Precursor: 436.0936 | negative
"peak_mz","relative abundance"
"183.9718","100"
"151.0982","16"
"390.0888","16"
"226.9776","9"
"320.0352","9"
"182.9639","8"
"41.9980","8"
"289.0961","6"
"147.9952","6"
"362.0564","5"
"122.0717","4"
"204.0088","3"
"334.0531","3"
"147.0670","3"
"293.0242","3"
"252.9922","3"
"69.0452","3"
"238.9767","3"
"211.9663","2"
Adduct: [M+HCOO]-
Formula: C18H19Cl2N5O
Fragments: 390.0888 C18H18Cl2N5O-, 362.0564 C16H14Cl2N5O-, 226.9776 C9H5Cl2N2O-, 183.9718 C8H4Cl2N-, 151.0982 C7H11N4-, 147.9952 C8H3ClN-, 122.0717 C6H8N3-, 41.9980 CNO-
Groups: amide; benzene ring; indole; piperidine; aryl chloride
Smiles: CCn1cnnc1C1CCN(C(=O)c2cc3c(Cl)c(Cl)ccc3[nH]2)CC1
Name: 4,5-dichloro-2-[4-(4-ethyl-4H-1,2,4-triazol-3-yl)piperidine-1-carbonyl]-1H-indole
Instrument: Orbitrap ID-X
Collision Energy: NCE 60%
